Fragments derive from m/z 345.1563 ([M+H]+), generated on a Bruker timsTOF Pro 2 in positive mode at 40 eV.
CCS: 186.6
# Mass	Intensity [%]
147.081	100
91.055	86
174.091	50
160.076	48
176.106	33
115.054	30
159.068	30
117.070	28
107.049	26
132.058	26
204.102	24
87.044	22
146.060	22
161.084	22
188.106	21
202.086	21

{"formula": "C17H20N4O4", "precursor_ion": "C17H21N4O4+", "smiles": "COc1ccc(C2(NC(=O)c3cn(C4COCC4O)nn3)CC2)cc1"}
